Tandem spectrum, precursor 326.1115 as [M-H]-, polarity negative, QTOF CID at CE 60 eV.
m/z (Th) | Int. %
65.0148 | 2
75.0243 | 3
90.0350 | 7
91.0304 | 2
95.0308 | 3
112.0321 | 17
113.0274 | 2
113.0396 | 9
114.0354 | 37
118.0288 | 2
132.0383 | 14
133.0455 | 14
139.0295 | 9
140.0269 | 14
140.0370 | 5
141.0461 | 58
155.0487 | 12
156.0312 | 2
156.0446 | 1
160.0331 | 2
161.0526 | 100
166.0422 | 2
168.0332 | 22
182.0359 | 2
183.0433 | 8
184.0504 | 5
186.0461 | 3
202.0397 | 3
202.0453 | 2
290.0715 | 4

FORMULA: C18H15F2N3O
FRAGMENTS: 290.0715 C17H9FN3O-, 184.0504 C10H6N3O-, 183.0433 C10H5N3O-, 168.0332 C10H4N2O-, 161.0526 C9H6FN2-, 141.0461 C9H5N2-, 140.0370 C9H4N2-, 139.0295 C9H3N2-
GROUPS: amide; benzene ring; pyrazole; aryl fluoride
SMILES: CC(NC(=O)c1c[nH]nc1-c1ccccc1F)c1cccc(F)c1
